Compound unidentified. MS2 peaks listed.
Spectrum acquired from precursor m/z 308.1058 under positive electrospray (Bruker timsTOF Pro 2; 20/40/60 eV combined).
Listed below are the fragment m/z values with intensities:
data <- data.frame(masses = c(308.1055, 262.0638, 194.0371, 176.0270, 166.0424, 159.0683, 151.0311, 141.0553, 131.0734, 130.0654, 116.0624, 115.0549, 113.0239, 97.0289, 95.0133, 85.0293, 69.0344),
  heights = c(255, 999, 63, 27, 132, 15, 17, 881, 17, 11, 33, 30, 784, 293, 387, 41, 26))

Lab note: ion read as [M+H]+, so M = 308.1058 - 1.0073 = 307.0985 Da.
Considering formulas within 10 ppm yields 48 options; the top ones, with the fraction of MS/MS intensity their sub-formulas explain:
C12H19FNO5P +0.1 ppm, 94%
C11H15F2N3O5 +1.8 ppm, 95%
C16H18ClNO3 +3.3 ppm, 98%
C15H18NO4P +3.8 ppm, 98%
C14H14FN3O4 +5.5 ppm, 98%
Spectrum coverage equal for C16H18ClNO3 and C15H18NO4P. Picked C16H18ClNO3, +3.3 ppm, RDBE 8.
The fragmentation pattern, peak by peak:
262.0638 C14H13ClNO2+, loss of ethanol (C2H6O)
194.0371 C10H9ClNO+, loss of C6H10O2
166.0424 C9H9ClN+, loss of C7H10O3
141.0553 C7H9O3+, loss of C9H10ClN
113.0239 C5H5O3+, loss of C11H14ClN
97.0289 C5H5O2+, loss of C11H14ClNO
95.0133 C5H3O2+, loss of C11H16ClNO
Final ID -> CCOC(=O)C1(C(=O)N2CCc3c(Cl)cccc3C2)CC1 | C16H18ClNO3
